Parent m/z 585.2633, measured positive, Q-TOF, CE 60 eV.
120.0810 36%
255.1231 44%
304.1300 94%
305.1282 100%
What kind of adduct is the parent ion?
[2M+Na]+
What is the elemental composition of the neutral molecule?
C13H19N3O4
Which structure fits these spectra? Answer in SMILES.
CC(C)n1ccc(C(=O)N2CCOC(CC(=O)O)C2)n1
